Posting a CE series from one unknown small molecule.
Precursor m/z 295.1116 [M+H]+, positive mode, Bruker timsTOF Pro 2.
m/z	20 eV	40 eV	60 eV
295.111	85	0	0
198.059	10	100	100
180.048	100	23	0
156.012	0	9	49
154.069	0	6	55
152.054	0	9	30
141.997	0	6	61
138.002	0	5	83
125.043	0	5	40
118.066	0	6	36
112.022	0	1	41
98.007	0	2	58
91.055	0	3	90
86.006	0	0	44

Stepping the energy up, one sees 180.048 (C9H10NOS+) lose its lead to 198.059 (C9H12NO2S+).
Question: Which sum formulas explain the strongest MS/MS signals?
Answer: 198.059 C9H12NO2S+; 180.048 C9H10NOS+; 156.012 C6H6NO2S+; 154.069 C8H12NS+; 152.054 C8H10NS+; 141.997 C5H4NO2S+; 138.002 C6H4NOS+; 112.022 C5H6NS+
Question: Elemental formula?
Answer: C14H18N2O3S
Question: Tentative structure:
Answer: O=C1CC(COC(=O)c2scnc2C2CCCC2)CN1
